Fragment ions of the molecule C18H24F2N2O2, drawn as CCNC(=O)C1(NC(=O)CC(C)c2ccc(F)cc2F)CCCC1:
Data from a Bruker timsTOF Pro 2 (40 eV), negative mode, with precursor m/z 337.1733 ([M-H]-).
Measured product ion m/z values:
- Large (>30%): 151.0874 [C8H11N2O-] 155.1195 [C8H15N2O-] 178.0681
- Medium (5-30%): 110.0618 137.0410 138.0924 [C8H12NO-] 162.0356 [C9H5FNO-] 179.1187 [C10H15N2O-]
